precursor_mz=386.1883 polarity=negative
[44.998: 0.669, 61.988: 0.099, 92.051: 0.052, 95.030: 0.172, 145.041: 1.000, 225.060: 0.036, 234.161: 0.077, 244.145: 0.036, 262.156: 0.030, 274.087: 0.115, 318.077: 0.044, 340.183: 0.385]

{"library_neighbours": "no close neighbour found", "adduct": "[M+HCOO]-", "candidate_formulas": "C20H24FN3O (-0.7 ppm), C14H32ClN3O2S (-0.8 ppm), C12H28FN5O3S (+1.2 ppm), C11H27N5O7 (-2.8 ppm), C16H33Cl2NO2 (+3.7 ppm); 15 CHNOPSFCl formulas within 5 ppm", "formula": "C20H24FN3O", "precursor_ion": "C21H25FN3O3-", "groups": "lactam; tertiary amine; aniline nitrogen; benzene ring; aryl fluoride", "smiles": "C(C)N(CC)CCN1C(=O)c2ccccc2NC1c1cccc(F)c1", "instrument": "Orbitrap ID-X, MSn scans merged into one pseudo-MS2", "collision_energy": "stepped or merged NCE 15/20/40/60"}
